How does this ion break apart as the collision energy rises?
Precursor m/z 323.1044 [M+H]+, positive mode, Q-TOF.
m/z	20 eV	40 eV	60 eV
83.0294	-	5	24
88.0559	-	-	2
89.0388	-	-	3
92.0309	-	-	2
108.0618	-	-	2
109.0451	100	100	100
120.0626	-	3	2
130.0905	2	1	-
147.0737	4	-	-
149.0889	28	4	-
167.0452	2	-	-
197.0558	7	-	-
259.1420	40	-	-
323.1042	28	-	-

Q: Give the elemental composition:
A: C13H17F3N2O2S
Q: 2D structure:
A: O=S(=O)(Cc1cccc(F)c1)N1CCN(CC(F)F)CC1
